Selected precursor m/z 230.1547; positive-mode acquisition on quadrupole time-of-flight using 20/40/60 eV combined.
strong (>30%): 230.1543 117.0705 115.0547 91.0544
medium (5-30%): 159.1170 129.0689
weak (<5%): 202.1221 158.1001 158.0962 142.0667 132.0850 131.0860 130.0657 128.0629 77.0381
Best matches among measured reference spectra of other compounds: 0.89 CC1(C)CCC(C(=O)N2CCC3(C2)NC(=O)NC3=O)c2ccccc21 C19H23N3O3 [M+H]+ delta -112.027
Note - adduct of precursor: [M+H-NH3]+
Monoisotopic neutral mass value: 246.1732
Formulas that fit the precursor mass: C12H23FN2O2 (-1.6 ppm), C15H22N2O (+3.1 ppm), C14H27ClO (-4.3 ppm), C8H19FN8 (+9.4 ppm); 5 CHNOPSFCl formulas within 10 ppm
State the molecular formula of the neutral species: C15H22N2O
Which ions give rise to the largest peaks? 159.1170 C12H15+; 129.0689 C10H9+; 117.0705 C9H9+; 115.0547 C9H7+; 91.0544 C7H7+
Product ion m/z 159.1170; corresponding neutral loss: C3H5NO
Identify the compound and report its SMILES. CCCC1c2ccccc2CCN1C(=O)CCN
